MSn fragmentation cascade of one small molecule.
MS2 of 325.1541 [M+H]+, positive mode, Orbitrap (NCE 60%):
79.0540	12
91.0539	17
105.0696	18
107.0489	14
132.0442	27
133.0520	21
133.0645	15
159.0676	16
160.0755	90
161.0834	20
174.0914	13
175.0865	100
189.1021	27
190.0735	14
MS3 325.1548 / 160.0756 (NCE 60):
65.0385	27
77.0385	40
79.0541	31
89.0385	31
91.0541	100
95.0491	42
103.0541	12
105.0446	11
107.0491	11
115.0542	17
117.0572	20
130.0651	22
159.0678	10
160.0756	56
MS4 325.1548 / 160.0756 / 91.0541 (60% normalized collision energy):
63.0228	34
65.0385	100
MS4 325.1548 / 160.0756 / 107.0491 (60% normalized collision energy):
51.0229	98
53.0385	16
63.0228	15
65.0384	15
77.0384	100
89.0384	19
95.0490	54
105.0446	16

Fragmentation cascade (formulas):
C19H21N2O3+, minus C9H11NO2 gives C10H10NO+, minus C3H3NO gives C7H7+
C19H21N2O3+, minus C9H11NO2 gives C10H10NO+, minus C3H3N gives C7H7O+
1. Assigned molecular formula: C19H20N2O3
2. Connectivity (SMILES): Cc1ccc(OCC(=O)NN=C2CCOc3c(C)cccc32)cc1
